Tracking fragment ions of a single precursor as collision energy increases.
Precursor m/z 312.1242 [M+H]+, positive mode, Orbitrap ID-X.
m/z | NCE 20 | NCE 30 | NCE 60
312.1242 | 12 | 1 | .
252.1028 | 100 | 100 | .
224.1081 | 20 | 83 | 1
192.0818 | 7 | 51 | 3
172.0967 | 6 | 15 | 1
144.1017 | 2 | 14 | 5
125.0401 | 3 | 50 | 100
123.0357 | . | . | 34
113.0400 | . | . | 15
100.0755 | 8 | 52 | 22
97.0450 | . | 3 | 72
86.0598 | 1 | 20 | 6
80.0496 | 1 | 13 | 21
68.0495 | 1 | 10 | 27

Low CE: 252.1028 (C13H15FNO3+) most intense. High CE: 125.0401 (C7H6FO+) most intense.
Q: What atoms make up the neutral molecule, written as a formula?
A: C15H18FNO5
Q: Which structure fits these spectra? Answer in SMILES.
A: COC(=O)C1CC(OC)CN1C(=O)COc1ccc(F)cc1
Q: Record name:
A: methyl 1-(2-(4-fluorophenoxy)acetyl)-4-methoxypyrrolidine-2-carboxylate
